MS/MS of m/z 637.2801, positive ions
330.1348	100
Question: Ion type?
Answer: [2M+Na]+
Question: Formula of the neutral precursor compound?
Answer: C14H18FN5O2
Question: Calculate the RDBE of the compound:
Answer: 8
Question: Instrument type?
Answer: Bruker timsTOF Pro 2
Question: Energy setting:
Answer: 40 eV
Question: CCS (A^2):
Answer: 240.6
